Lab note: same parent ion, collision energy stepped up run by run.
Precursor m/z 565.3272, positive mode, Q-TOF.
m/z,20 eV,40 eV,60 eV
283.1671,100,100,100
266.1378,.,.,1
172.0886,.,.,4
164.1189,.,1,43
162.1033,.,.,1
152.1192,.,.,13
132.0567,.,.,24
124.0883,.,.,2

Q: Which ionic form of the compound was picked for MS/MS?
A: [2M+H]+
Q: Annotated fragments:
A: 283.1671 C15H19N6+, 164.1189 C9H14N3+, 152.1192 C8H14N3+, 132.0567 C7H6N3+
Q: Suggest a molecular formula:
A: C15H18N6
Q: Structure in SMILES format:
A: CCc1nnc2n1CC(CNc1ccc(C#N)cn1)CC2
Q: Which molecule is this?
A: 6-[({3-ethyl-5H,6H,7H,8H-[1,2,4]triazolo[4,3-a]pyridin-6-yl}methyl)amino]pyridine-3-carbonitrile
